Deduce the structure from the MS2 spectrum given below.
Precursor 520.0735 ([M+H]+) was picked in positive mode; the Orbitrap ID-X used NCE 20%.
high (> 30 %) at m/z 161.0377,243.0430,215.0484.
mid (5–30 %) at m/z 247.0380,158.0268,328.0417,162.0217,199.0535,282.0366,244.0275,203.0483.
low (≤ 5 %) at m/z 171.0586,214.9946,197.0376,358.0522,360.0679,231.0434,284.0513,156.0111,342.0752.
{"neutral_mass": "519.0665", "precursor_ion": "C16H22N7O7S3+", "fragments": "328.0417 C12H14N3O4S2+; 247.0380 C8H11N2O5S+; 243.0430 C9H11N2O4S+; 215.0484 C8H11N2O3S+; 199.0535 C8H11N2O2S+; 162.0217 C5H8NO3S+; 161.0377 C5H9N2O2S+; 158.0268 C6H8NO2S+", "formula": "C16H21N7O7S3", "rdbe": "10", "class": "Lactams / Beta lactams", "groups": "carboxylic acid, amide, lactam, methoxy, primary amine, thioether", "smiles": "n1nc(SCC2=C(C(=O)O)N3C(=O)C(NC(=O)CSCC(N)C(=O)O)(OC)C3SC2)n(C)n1", "name": "Cefminox"}
